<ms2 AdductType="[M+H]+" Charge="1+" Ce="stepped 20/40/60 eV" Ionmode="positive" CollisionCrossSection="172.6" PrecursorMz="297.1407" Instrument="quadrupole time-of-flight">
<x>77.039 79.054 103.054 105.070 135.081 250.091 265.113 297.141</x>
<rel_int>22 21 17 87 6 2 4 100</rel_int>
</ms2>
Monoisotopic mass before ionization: 296.1325
Which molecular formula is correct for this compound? C18H17FN2O
Precursor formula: C18H18FN2O+
Note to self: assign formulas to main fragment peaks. 105.070 C8H9+; 79.054 C6H7+; 77.039 C6H5+
Do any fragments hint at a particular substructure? 77.039 = phenyl
Functional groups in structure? methoxy, benzene ring, pyridine, aryl fluoride
Give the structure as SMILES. COCc1cccc(CNc2ccnc3c(F)cccc23)c1
